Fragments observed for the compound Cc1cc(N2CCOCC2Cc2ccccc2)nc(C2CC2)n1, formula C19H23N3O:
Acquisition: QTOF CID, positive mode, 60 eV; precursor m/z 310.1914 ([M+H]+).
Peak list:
mz:80.0499; int:13.2; annotation:C5H6N+
mz:83.0604; int:11.2
mz:91.0548; int:13.4; annotation:C7H7+
mz:115.0548; int:25.2; annotation:C9H7+
mz:117.0703; int:12.0; annotation:C9H9+
mz:119.0608; int:23.8; annotation:C7H7N2+
mz:133.0767; int:64.1; annotation:C8H9N2+
mz:147.0922; int:52.9; annotation:C9H11N2+
mz:148.0911; int:26.7
mz:161.1080; int:54.0; annotation:C10H13N2+
mz:162.1051; int:44.3; annotation:C9H12N3+
mz:173.1077; int:16.8; annotation:C11H13N2+
mz:174.1032; int:100.0; annotation:C10H12N3+
mz:176.1184; int:17.1; annotation:C10H14N3+
mz:188.1189; int:57.2; annotation:C11H14N3+
mz:218.1297; int:11.8; annotation:C12H16N3O+
Collision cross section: 172.2
